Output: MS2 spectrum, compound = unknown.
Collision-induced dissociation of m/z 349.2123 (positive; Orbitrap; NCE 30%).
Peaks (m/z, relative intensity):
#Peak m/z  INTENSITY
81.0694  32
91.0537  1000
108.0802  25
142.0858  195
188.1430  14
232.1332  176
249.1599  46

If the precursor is [M+H]+, then M = 349.2123 - 1.0073 = 348.2050 Da.
A 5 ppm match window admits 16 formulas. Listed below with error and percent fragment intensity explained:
C19H28N2O4 +0.3 ppm, 100%
C12H28N8O2S -1.6 ppm, 99%
C13H29N6O3P +3.3 ppm, 99%
C12H25FN8O3 +4.8 ppm, 100%
Result: C19H28N2O4 (+0.3 ppm, RDBE 7). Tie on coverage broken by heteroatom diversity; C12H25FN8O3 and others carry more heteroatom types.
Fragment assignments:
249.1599 C14H21N2O2+, loss of C5H8O2 (Boc group as isobutene + CO2)
232.1332 C14H18NO2+, loss of C5H11NO2
142.0858 C7H12NO2+, loss of C12H17NO2
91.0537 C7H7+, loss of C12H22N2O4; benzyl/tropylium
81.0694 C6H9+, loss of C13H20N2O4
Suggested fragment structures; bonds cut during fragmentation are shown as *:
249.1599 *NC1CCCC(NC(=O)OCc2ccccc2)C1
232.1332 *C1CCCC(NC(=O)OCc2ccccc2)C1
91.0537 *Cc1ccccc1
81.0694 *C1CCCC(*)C1
Final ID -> CC(C)(C)OC(=O)NC1CCCC(NC(=O)OCc2ccccc2)C1 | C19H28N2O4
